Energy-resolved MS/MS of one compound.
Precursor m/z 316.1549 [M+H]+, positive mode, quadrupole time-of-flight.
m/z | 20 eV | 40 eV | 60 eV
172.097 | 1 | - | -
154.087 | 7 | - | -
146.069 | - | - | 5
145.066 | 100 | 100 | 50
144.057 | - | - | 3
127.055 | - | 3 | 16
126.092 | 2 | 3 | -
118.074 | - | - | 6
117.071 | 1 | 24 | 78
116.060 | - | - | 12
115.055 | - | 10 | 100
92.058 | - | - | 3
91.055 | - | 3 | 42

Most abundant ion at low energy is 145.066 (C10H9O+); at high energy it is 115.055 (C9H7+).
Major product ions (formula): 145.066 C10H9O+, 127.055 C10H7+, 117.071 C9H9+, 115.055 C9H7+, 91.055 C7H7+
Which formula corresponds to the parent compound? C18H21NO4
Compound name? 1-({[1-(1-benzofuran-2-yl)ethyl]carbamoyl}methyl)cyclopentane-1-carboxylic acid
Compound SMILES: OC(=O)C1(CC(=O)NC(C)c2cc3ccccc3o2)CCCC1
